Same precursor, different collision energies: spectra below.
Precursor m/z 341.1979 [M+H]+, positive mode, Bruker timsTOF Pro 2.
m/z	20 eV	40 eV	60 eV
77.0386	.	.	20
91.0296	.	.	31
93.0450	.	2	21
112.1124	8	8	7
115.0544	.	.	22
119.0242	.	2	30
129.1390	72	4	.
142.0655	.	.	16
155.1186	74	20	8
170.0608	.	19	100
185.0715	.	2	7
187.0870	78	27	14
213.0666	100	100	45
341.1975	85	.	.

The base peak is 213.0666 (C12H9N2O2+) when the collision energy is low and 170.0608 (C11H8NO+) when it is high.
1. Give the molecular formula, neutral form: C19H24N4O2
2. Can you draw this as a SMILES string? CN(C)C1CC(CNC(=O)Nc2cccc(Oc3ccccc3)n2)C1
